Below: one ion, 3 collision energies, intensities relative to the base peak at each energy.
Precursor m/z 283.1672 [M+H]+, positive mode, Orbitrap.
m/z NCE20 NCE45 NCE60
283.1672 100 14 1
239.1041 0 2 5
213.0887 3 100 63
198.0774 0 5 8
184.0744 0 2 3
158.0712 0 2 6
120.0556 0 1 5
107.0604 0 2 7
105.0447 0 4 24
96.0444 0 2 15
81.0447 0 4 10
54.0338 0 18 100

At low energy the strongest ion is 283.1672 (C15H19N6+), but at high energy 54.0338 (C3H4N+) outgrows it.
fragments: 213.0887 C10H9N6+, 54.0338 C3H4N+
formula: C15H18N6
smiles: CCC(CC)Nc1ccc2nnc(-c3ccccn3)n2n1
